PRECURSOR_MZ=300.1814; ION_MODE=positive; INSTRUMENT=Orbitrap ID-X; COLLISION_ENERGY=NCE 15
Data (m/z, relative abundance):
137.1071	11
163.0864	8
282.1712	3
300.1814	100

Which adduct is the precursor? [M+H]+. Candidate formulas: C8H25N7O3S (+0.6 ppm), C16H21N5O (-1.6 ppm), C13H27F2NO2S (+3.6 ppm); 8 CHNOPSFCl formulas within 5 ppm. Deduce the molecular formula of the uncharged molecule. C16H21N5O. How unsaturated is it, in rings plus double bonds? 9. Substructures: amide, pyrazole. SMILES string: CCCc1nccnc1NC(=O)c1cc(C2CC2)nn1CC.
